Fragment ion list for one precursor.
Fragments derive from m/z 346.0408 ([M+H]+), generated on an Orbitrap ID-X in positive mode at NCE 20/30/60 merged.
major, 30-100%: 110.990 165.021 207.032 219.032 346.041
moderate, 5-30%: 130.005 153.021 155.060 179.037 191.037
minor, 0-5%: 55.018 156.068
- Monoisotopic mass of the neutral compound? 345.0339
- Precursor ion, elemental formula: C16H13ClN3O2S+
- Give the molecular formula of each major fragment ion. 219.032 C11H8ClN2O+, 207.032 C10H8ClN2O+, 191.037 C10H8ClN2+, 179.037 C9H8ClN2+, 165.021 C8H6ClN2+, 155.060 C10H7N2+, 153.021 C7H6ClN2+, 110.990 C5H3OS+
- Determine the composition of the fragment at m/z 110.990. C5H3OS+
- Which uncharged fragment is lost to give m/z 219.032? C5H5NOS
- Identify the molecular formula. C16H12ClN3O2S
- RDBE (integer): 12
- Groups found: amide; pyridine; thiophene; pyrimidine; aryl chloride
- Tentative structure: O=C(c1ccsc1)N1CCc2nc3ccc(Cl)cn3c(=O)c2C1
